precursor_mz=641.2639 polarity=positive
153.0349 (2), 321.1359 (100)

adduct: [2M+H]+
formula: C15H17FN4O3
smiles: COc1cc(C(=O)N2CCC(O)(Cn3ccnn3)C2)ccc1F
name: 1-(4-fluoro-3-methoxybenzoyl)-3-[(1H-1,2,3-triazol-1-yl)methyl]pyrrolidin-3-ol
instrument: Bruker timsTOF Pro 2
collision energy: 20 eV
ccs: 236.0
